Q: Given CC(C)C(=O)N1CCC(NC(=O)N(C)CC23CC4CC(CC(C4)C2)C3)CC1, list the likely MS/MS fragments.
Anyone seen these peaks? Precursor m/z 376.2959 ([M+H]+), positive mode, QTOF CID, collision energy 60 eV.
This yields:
- +++ (above 30% of base peak): 93.0703 149.1328
- ++ (5-30%): 77.0390 79.0548 81.0705 91.0552 107.0859 121.1016
- + (below 5%): 84.0817 95.0858 127.0869 180.1752
